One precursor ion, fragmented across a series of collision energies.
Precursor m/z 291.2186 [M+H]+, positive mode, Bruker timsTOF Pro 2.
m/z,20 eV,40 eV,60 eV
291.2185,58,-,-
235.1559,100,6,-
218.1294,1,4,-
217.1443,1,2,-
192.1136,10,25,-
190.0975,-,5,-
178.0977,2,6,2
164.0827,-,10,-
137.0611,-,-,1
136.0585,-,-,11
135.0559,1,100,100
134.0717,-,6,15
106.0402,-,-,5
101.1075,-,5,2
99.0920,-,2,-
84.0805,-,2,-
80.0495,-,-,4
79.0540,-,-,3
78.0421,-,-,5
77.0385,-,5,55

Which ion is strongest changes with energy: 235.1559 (C12H19N4O+) at the low end, 135.0559 (C7H7N2O+) at the high end.
1. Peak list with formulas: 235.1559 C12H19N4O+; 192.1136 C10H14N3O+; 135.0559 C7H7N2O+; 134.0717 C7H8N3+
2. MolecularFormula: C16H26N4O
3. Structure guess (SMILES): CC(C)(C)N1CCCN(C(=O)c2cc(C3CC3)[nH]n2)CC1
